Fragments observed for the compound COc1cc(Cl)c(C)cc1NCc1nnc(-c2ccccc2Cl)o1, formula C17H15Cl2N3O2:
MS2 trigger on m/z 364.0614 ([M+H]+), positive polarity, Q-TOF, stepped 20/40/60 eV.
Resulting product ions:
# m/z|Height|ion
184.0530|100.0|C9H11ClNO+
169.0291|51.0|
168.0217|42.7|C8H7ClNO+
181.0169|33.5|C8H6ClN2O+
138.9953|17.7|C7H4ClO+
131.0733|6.5|C9H9N+
121.0889|6.3|C8H11N+
364.0612|5.1|C17H16Cl2N3O2+
141.0336|4.8|
106.0657|3.9|C7H8N+
138.0112|2.8|C7H5ClN+
